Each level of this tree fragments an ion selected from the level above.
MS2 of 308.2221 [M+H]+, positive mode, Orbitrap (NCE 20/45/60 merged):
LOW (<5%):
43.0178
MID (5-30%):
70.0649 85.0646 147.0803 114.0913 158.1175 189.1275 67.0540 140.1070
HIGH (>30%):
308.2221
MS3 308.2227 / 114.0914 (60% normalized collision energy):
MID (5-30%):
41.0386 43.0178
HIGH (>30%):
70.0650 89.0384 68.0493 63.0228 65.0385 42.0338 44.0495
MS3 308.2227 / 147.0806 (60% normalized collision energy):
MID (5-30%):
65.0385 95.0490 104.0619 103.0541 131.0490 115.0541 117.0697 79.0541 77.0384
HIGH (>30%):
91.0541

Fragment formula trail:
C18H30NO3+, minus C12H18O2 gives C6H12NO+
C18H30NO3+, minus C8H19NO2 gives C10H11O+
Formula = C18H29NO3
Smiles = Cc1ccc(C(C)C)c(OCC(O)CNCC2CCCO2)c1
